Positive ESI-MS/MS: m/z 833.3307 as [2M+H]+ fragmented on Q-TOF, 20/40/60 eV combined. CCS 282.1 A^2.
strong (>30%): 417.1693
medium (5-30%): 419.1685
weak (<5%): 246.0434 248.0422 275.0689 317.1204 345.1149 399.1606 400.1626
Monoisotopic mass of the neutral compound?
416.1615
What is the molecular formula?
C21H25ClN4O3
Parent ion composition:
C42H51Cl2N8O6+
Please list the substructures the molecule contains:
amide; benzene ring; morpholine; aryl chloride
Structural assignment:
c1ccc(Cl)c(-n2nc(C(=O)N3CC(C)(C)OC4(CCOC4)C3)nc2C2CC2)c1
What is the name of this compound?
9-[1-(2-chlorophenyl)-5-cyclopropyl-1H-1,2,4-triazole-3-carbonyl]-7,7-dimethyl-2,6-dioxa-9-azaspiro[4.5]decane
